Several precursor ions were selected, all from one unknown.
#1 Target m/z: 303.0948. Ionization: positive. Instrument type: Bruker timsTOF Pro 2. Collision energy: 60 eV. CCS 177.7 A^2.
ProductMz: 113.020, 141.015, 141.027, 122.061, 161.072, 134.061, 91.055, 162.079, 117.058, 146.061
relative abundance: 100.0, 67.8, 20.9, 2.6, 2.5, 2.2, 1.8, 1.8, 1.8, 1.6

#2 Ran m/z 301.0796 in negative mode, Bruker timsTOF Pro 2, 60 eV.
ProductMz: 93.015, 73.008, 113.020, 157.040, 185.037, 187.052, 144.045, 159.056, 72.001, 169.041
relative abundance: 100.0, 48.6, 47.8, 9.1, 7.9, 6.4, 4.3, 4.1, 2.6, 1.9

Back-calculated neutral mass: 302.0875 from 303.0948 as [M+H]+, 302.0869 from 301.0796 as [M-H]-.
Formula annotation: C16H12F2N2O2. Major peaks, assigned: from the [M-H]- precursor, 187.052 C10H7N2O2-, 157.040 C9H5N2O-, 113.020 C6H3F2-, 93.015 C6H2F-, 73.008 C6H-. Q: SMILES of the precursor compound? c1(F)cc(C(=O)Nc2ccc3c(c2)NC(=O)CC3)ccc1F. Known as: 3,4-difluoro-N-(2-oxo-1,2,3,4-tetrahydroquinolin-7-yl)benzamide.
